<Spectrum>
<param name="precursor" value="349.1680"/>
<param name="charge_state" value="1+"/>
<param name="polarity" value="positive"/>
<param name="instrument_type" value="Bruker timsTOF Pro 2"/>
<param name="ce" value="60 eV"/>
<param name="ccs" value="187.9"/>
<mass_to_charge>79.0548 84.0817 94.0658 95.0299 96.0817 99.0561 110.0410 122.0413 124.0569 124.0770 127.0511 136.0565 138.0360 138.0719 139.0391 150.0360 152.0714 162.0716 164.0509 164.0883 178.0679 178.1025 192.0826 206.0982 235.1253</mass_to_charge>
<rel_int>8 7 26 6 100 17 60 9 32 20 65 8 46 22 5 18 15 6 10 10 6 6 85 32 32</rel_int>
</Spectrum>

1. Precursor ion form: [M+H]+
2. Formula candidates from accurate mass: C9H23ClF2N8O2 (+1.9 ppm), C17H21FN4O3 (+2.7 ppm), C12H21F5N4O2 (+6.5 ppm); 58 CHNOPSFCl formulas within 10 ppm
3. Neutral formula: C17H21FN4O3
4. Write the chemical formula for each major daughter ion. 235.1253 C13H16FN2O+; 206.0982 C12H13FNO+; 192.0826 C11H11FNO+; 138.0719 C8H9FN+; 138.0360 C7H5FNO+; 124.0569 C7H7FN+; 110.0410 C6H5FN+; 96.0817 C6H10N+
5. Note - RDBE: 9
6. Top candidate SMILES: O=C1NCCN1C(=O)CN1CCC(C(=O)Nc2ccc(F)cc2)CC1
